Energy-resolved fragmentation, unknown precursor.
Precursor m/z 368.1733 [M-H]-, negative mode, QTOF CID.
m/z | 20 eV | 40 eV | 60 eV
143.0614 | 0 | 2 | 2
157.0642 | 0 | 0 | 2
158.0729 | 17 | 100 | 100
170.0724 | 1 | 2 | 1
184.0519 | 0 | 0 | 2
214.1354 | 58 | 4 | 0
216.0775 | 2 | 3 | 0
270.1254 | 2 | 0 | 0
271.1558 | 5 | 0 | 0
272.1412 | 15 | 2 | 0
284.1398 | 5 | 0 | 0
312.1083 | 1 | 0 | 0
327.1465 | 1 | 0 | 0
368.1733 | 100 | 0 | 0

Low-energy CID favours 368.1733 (C19H22N5O3-), whereas high-energy CID favours 158.0729 (C9H8N3-).
Fragmentation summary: 272.1412 C15H18N3O2-; 214.1354 C13H16N3-; 158.0729 C9H8N3-. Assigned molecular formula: C19H23N5O3. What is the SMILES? Cc1noc(COCC(=O)Nc2cc(-c3ccccc3)nn2C(C)(C)C)n1.
